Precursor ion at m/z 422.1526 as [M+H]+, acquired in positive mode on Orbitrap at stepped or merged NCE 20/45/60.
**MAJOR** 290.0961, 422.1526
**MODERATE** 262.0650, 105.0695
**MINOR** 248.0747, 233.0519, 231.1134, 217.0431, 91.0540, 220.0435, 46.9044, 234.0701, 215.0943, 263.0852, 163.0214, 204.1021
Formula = C23H23N3O3S
Fragments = 105.0695 C8H9+
Smiles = CCN1C(=O)COc2ccc(-c3nc(NC(=O)CCc4ccccc4)sc3C)cc21
